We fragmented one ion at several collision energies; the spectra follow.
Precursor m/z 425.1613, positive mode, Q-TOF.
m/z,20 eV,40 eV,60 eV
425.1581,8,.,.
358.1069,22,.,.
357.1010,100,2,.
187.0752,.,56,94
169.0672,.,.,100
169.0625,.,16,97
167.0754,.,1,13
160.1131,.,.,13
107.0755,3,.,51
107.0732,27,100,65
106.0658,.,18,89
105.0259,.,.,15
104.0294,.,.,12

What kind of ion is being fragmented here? [M+H]+. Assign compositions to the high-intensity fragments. 357.1010 C17H17N4O3S+, 107.0732 C7H9N+, 106.0658 C7H8N+. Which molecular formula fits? C22H24N4O3S. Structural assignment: CN(c1ccccc1)S(=O)(=O)c1cccc(C(=O)Nc2ccnn2C(C)C2CC2)c1.
